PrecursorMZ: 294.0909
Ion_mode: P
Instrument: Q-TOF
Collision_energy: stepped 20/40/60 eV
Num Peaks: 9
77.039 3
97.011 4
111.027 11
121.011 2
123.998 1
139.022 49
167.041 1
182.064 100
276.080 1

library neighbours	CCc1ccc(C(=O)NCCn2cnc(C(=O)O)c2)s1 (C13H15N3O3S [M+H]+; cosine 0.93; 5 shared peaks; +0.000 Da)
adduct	[M+H]+
formula	C13H15N3O3S
fragments	182.064 C9H12NOS+, 139.022 C7H7OS+, 111.027 C6H7S+, 97.011 C5H5S+
smiles	CCc1ccsc1C(=O)NCCn1cnc(C(=O)O)c1
